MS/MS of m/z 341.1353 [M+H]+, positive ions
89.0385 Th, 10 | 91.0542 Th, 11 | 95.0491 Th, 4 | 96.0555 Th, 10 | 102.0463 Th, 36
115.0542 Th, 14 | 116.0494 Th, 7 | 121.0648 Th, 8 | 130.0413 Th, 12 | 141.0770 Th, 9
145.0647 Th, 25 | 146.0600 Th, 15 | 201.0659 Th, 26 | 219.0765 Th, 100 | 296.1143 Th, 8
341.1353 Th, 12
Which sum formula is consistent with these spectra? C16H16N6O3. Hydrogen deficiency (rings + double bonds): 12. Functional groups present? amide, methoxy, benzene ring, pyrazole. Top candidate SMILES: COc1cccc(-c2cc(C(=O)Nc3cnn(CC(N)=O)c3)[nH]n2)c1. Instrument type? Orbitrap ID-X, MSn scans merged into one pseudo-MS2. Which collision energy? stepped or merged NCE 20/30/40/60.
